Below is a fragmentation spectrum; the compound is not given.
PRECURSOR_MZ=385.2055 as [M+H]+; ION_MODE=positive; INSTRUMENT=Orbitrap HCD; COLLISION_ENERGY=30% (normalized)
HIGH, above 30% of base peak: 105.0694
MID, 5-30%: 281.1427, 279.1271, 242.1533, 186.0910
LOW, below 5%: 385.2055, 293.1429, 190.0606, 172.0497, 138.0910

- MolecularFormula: C21H28N4OS
- What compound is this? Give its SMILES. Cc1ccc(CN(Cc2cc(=O)n3nc(C(C)C)sc3n2)CC(C)C)cc1
